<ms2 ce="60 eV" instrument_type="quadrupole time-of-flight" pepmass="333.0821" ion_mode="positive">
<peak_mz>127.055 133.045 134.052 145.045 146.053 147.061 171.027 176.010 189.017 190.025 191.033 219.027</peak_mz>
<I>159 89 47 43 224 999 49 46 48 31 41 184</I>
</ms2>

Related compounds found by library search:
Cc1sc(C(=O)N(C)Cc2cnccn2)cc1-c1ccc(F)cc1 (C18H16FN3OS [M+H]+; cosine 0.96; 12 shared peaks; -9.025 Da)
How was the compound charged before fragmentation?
[M+H]+
Formula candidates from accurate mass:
C15H13FN4O2S (+1.5 ppm), C12H12ClF3N6 (-4.8 ppm), C12H11F3N4O4 (+4.8 ppm), C10H16N6O3S2 (+6.9 ppm), C10H20O10S (-8.7 ppm); 88 CHNOPSFCl formulas within 10 ppm
Molecular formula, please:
C15H13FN4O2S
Groups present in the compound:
amide; benzene ring; thiophene; aryl fluoride
Deduced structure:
Cc1sc(C(=O)NCc2n[nH]c(=O)[nH]2)cc1-c1ccc(F)cc1
